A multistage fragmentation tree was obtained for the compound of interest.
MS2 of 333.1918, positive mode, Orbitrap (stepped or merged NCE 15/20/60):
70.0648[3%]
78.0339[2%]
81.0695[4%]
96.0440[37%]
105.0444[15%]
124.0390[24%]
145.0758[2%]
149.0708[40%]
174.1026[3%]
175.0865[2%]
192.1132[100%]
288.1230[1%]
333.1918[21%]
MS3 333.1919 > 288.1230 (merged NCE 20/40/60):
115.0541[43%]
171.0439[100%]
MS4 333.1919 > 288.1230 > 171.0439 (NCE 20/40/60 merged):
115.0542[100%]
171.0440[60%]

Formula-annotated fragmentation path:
C17H25N4O3+ -(C3H9)-> C14H16N4O3+
Adduct: [M+H]+
Formula: C17H24N4O3
Name: 4-(pyridine-2-carbonyl)-N-[(1r,4r)-4-hydroxycyclohexyl]piperazine-1-carboxamide
Smiles: C1CN(C(=O)NC2CCC(O)CC2)CCN1C(=O)c1ccccn1
